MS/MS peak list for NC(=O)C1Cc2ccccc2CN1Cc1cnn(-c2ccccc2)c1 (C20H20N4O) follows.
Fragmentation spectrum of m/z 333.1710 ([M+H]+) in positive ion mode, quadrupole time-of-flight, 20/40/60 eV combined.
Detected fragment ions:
- intense [>30%]: 157.077
- moderate [5-30%]: 130.066, 128.051
- faint [<5%]: 77.039, 117.058, 104.050, 103.055, 142.053, 156.069
Collision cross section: 183.6
